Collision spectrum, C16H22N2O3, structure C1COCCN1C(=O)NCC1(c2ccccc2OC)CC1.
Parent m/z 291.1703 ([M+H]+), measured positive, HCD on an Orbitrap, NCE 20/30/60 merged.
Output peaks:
42.034 217
70.028 862
88.076 303
91.054 190
105.070 173
114.055 939
121.065 98
131.081 272
146.072 125
161.096 999
204.102 124
291.171 209
